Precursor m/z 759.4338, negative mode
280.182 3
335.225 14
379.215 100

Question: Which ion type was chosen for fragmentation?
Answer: [2M-H]-
Question: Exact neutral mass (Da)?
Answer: 380.2212
Question: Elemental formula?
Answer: C22H28N4O2
Question: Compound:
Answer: 4-tert-butyl-6-[4-(3-phenylprop-2-en-1-yl)piperazin-1-yl]pyrimidine-2-carboxylic acid
Question: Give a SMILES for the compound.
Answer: CC(C)(C)c1cc(N2CCN(CC=Cc3ccccc3)CC2)nc(C(=O)O)n1
Question: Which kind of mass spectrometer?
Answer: Bruker timsTOF Pro 2
Question: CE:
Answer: 20/40/60 eV combined
Question: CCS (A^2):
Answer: 276.8
